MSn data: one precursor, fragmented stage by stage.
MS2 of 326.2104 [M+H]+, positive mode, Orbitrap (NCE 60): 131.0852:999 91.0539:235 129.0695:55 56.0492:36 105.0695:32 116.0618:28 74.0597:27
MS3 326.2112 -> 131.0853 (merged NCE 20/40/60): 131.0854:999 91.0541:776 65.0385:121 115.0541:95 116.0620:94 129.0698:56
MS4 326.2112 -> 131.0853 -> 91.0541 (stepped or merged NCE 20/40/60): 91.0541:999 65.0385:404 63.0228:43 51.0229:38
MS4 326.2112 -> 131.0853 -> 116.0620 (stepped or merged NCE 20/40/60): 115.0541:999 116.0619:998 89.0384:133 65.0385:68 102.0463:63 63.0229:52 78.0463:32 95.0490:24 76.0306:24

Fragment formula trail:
C21H28NO2+ -(C11H17NO2)-> C10H11+ -(C3H4)-> C7H7+
C21H28NO2+ -(C11H17NO2)-> C10H11+ -(CH3)-> C9H8+
formula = C21H27NO2
smiles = CCc1ccccc1OCC(O)CNC1CCCc2ccccc21
